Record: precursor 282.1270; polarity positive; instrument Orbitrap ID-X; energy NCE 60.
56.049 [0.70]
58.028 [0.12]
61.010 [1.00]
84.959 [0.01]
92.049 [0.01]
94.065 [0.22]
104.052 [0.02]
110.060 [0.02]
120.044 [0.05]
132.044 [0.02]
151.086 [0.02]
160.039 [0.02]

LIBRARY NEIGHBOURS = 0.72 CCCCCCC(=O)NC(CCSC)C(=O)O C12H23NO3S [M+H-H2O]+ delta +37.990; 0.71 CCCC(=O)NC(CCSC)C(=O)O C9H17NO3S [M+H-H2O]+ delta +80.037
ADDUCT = [M+H]+
CANDIDATE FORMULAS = C13H19N3O2S (-0.3 ppm), C13H16F5N (-2.0 ppm), C21H15N (-2.6 ppm), C10H17F2N3O4 (+3.6 ppm), C10H20FN3O3S (-4.3 ppm); 9 CHNOPSFCl formulas within 5 ppm
FORMULA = C13H19N3O2S
RDBE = 6
GROUPS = amide; primary amine; thioether; benzene ring
SMILES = CNC(=O)c1cccc(NC(=O)C(N)CCSC)c1
